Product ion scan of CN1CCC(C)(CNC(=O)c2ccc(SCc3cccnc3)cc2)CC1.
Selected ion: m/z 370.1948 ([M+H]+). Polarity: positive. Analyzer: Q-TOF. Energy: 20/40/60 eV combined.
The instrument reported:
[
92.049; 28.6 C6H6N+,
110.097; 2.3 C7H12N+,
124.112; 4.3 C8H14N+,
126.127; 19.8 C8H16N+,
135.998; 24.2,
228.048; 80.5 C13H10NOS+,
230.044; 5.9,
247.099; 3.3,
278.145; 21.8 C15H22N2OS+,
370.195; 100.0 C21H28N3OS+
]
